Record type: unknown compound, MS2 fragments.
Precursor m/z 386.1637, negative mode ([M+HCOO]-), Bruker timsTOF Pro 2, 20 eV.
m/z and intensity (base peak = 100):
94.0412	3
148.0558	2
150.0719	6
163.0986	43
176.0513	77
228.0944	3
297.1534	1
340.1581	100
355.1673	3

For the [M+HCOO]- case the neutral comes to 386.1637 - 44.9982 = 341.1655 Da.
Got 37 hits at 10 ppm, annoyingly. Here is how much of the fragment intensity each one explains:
C18H20FN5O +0.9 ppm, 100%
C15H21F2N5O2 -2.4 ppm, 99%
C18H23N5S -5.6 ppm, 99%
Preferred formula C18H20FN5O -- +0.9 ppm, RDBE 11, strongest fragment support.
My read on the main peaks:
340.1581 C18H19FN5O-, loss of formic acid from the adduct (CH2O2)
176.0513 C10H7FNO-, loss of C9H14N4O2
163.0986 C8H11N4-, loss of C11H10FNO3
150.0719 C9H9FN-, loss of C10H12N4O3
Fragment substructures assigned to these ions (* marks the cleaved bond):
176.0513 *C(=O)NC1CC1c1ccc(F)cc1
163.0986 *N1CCN(c2cnccn2)CC1
150.0719 *NC1CC1c1ccc(F)cc1
The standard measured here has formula C18H20FN5O and structure O=C(NC1CC1c1ccc(F)cc1)N1CCN(c2cnccn2)CC1.
